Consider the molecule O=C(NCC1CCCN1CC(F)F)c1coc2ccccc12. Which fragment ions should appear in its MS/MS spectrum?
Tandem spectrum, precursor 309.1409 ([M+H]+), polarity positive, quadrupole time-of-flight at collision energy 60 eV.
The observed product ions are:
+++ [> 30 %]: 89.0391	145.0287
++ [5–30 %]: 74.0406	92.0312	94.0467	117.0339	120.0626	148.0936
